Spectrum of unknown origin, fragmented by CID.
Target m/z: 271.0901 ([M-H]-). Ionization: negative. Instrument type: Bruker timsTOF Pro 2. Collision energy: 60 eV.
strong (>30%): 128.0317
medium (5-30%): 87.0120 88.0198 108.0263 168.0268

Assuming [M-H]-, what neutral mass results? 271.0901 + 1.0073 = 272.0974 Da.
Within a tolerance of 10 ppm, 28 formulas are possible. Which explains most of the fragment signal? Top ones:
C12H14F2N2O3 +0.5 ppm, 100%
C6H15F2N6O2P +4.3 ppm, 86%
C8H21N2O4PS +5.2 ppm, 86%
C12H17FN2O2S -7.7 ppm, 95%
C10H11F3N6 -8.6 ppm, 100%
On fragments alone C12H14F2N2O3 and C10H11F3N6 are a draw. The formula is C12H14F2N2O3 (+0.5 ppm, RDBE 6).
Fragment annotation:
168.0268 C8H4F2NO-, loss of C4H9NO2
128.0317 C6H4F2N-, loss of C6H9NO3
88.0198 C6H2N-, loss of C6H11F2NO3
87.0120 C6HN-, loss of C6H12F2NO3
Identified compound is 3-({[(3,5-difluorophenyl)carbamoyl]methyl}(methyl)amino)propanoic acid; C12H14F2N2O3; CN(CCC(=O)O)CC(=O)Nc1cc(F)cc(F)c1
